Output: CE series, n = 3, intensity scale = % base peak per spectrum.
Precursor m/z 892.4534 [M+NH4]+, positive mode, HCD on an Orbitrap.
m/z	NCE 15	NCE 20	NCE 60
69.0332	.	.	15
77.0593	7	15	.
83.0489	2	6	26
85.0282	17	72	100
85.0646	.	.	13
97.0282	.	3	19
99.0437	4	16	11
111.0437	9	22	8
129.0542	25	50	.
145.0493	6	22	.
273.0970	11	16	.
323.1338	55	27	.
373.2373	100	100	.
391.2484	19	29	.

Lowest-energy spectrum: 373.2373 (C23H33O4+) on top. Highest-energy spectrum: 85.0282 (C4H5O2+) on top.
Q: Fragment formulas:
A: 391.2484 C23H35O5+, 373.2373 C23H33O4+, 145.0493 C6H9O4+, 129.0542 C6H9O3+, 99.0437 C5H7O2+, 97.0282 C5H5O2+, 85.0282 C4H5O2+, 77.0593 C3H9O2+
Q: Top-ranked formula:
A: C42H66O19
Q: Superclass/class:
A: Organic oxygen compounds > Organooxygen compounds > Carbohydrates and carbohydrate conjugates
Q: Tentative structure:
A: COC1C(O)C(OC2CCC3(C)C(CCC45CCC6C7(COC(=O)C7)OC4(O)C6(C)CCC35)C2)OC(C)C1OC1OC(CO)C(OC2OC(CO)C(O)C(O)C2O)C(O)C1O
